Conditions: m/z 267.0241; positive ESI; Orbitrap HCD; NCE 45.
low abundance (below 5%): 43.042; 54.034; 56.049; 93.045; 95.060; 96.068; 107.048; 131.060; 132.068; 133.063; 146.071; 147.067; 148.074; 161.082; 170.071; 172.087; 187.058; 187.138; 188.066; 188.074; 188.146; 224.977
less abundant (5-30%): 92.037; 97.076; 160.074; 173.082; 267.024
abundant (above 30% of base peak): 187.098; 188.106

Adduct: [M+H]+
Neutral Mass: 266.0167
Formula: C10H11BrN4
Fragments: 188.106 C10H12N4+, 187.098 C10H11N4+, 173.082 C9H9N4+, 160.074 C8H8N4+, 92.037 C5H4N2+
Neutral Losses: Br (a bromine radical) to 188.106; BrH (hydrogen bromide) to 187.098
Rdbe: 7
Smiles: Brc1c[nH]c(-c2nnc3n2CCCC3)c1
